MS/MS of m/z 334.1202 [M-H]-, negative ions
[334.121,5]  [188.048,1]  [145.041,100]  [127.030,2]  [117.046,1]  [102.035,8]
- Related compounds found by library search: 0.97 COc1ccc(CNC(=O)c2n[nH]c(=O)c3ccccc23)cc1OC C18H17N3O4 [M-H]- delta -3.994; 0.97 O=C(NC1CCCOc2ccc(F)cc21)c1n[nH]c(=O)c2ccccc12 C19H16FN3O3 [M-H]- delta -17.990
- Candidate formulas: C19H17N3O3 (+1.4 ppm), C18H22ClNO3 (-4.0 ppm), C9H23F2N5O2S2 (+4.0 ppm), C15H13N9O (+9.5 ppm); 59 CHNOPSFCl formulas within 10 ppm
- What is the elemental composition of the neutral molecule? C19H17N3O3
- Annotation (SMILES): c12ccccc1c(C(=O)NC1(C)CCOc3ccccc31)n[nH]c2=O
- Which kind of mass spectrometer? Bruker timsTOF Pro 2
- Which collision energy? 40 eV
- CCS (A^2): 185.6
